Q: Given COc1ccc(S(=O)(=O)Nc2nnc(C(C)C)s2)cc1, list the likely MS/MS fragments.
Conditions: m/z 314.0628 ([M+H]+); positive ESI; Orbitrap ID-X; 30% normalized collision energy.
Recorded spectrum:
strong (>30%): 171.011
medium (5-30%): 123.044 125.060 135.055 314.063
weak (<5%): 143.051 206.005 214.036
